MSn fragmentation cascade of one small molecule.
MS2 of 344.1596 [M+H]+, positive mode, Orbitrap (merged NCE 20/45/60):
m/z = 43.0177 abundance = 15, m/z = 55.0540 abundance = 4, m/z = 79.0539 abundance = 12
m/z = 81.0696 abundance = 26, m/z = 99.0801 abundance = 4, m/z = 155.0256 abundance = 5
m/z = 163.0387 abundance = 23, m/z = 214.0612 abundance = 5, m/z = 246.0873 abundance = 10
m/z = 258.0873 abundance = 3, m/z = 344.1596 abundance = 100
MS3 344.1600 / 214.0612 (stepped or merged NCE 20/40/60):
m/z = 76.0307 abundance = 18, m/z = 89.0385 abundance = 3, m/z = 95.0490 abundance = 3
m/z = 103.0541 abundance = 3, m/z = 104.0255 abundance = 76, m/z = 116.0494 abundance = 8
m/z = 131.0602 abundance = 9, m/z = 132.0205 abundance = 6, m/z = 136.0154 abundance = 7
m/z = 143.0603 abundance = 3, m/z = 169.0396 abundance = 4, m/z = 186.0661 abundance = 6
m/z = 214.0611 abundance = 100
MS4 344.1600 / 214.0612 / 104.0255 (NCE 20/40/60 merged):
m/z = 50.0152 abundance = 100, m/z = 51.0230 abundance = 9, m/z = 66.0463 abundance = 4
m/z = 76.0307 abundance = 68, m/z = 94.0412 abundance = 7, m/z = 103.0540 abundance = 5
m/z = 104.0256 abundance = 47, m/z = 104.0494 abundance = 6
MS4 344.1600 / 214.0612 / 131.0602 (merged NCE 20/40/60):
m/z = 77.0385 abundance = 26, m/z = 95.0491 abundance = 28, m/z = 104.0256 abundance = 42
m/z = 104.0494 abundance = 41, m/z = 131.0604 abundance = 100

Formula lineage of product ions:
C18H22N3O4+, minus C7H14O2 gives C11H8N3O2+, minus C4H4N3O gives C7H4O+
C18H22N3O4+, minus C7H14O2 gives C11H8N3O2+, minus C3HNO2 gives C8H7N2+
formula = C18H21N3O4
smiles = COC(=O)c1ccc(C(=O)Nc2cnn(CC3CCCCO3)c2)cc1
